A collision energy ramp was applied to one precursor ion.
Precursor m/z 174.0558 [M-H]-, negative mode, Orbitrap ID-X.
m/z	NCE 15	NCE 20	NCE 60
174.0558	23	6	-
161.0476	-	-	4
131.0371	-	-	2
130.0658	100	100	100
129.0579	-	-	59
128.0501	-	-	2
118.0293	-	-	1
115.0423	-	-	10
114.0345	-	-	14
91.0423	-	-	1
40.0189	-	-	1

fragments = 130.0658 C9H8N-; 129.0579 C9H7N-; 115.0423 C8H5N-; 114.0345 C8H4N-
formula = C10H9NO2
smiles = Cc1ccc2cc(C(=O)O)[nH]c2c1
